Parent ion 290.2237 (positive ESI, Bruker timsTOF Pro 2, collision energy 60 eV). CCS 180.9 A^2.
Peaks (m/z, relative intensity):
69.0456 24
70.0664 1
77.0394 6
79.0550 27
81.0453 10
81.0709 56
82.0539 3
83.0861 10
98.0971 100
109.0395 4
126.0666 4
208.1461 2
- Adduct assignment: [M+H]+
- Formula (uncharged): C17H27N3O
- Present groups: amide; imidazole
- Structure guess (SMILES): O=C(Cn1ccnc1)N(C1CCCCC1)C1CCCCC1
- Known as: N,N-dicyclohexyl-2-(1H-imidazol-1-yl)acetamide
